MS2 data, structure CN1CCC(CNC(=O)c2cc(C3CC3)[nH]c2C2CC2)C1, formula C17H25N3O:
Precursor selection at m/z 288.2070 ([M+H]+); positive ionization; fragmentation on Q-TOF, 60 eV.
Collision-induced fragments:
BIG PEAKS: 105.058 [C7H7N+], 117.058 [C8H7N+], 118.065 [C8H8N+], 128.063 [C10H8+], 130.066 [C9H8N+], 131.073 [C9H9N+], 146.097 [C10H12N+]. MID-SIZE PEAKS: 91.054 [C7H7+].
Ion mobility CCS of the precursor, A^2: 174.3
